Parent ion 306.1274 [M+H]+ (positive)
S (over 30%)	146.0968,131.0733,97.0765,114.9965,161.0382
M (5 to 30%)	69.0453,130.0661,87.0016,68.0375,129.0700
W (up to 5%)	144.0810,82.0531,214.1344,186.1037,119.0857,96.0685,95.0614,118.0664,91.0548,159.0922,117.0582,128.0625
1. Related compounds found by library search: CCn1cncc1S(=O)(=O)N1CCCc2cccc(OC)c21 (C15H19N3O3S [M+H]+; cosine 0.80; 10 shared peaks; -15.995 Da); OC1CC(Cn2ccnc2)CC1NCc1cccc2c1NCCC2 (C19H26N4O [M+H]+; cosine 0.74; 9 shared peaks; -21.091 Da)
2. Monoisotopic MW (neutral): 305.1198
3. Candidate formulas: C7H21ClFN7OS (+0.1 ppm), C15H19N3O2S (+1.1 ppm), C8H19N9S2 (-1.2 ppm), C12H17F6NO (-4.3 ppm); 40 CHNOPSFCl formulas within 10 ppm
4. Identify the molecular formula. C15H19N3O2S
5. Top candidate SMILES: CCn1cncc1S(=O)(=O)N1CCCc2ccc(C)cc21
6. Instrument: Bruker timsTOF Pro 2
7. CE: 40 eV
8. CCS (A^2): 168.3
